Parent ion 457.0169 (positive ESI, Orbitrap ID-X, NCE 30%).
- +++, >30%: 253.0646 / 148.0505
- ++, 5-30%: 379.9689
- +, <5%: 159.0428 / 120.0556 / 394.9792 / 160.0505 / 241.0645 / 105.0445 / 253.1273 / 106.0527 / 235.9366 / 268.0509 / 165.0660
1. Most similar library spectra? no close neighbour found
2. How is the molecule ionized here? [M+H]+
3. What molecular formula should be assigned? C16H14FIN4O3
4. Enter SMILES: O=C(NOCCO)c1ccc2cncn2c1Nc1ccc(I)cc1F
